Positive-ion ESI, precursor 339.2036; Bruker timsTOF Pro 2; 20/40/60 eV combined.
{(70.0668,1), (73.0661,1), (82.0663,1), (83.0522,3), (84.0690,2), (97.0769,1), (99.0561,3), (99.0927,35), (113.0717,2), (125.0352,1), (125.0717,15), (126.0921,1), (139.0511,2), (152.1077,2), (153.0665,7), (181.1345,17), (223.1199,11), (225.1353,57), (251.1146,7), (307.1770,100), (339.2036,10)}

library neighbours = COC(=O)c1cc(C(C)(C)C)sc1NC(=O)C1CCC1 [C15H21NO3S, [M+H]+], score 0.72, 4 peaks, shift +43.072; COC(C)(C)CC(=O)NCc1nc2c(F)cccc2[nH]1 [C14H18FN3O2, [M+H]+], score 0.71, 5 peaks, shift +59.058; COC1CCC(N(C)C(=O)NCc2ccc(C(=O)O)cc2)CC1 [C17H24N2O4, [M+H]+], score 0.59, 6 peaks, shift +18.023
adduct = [M+H]+
formula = C16H26N4O4
precursor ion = C16H27N4O4+
smiles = COC(C)(C)CC(=O)N1CCN(CC(=O)Nc2cc(C)on2)CC1
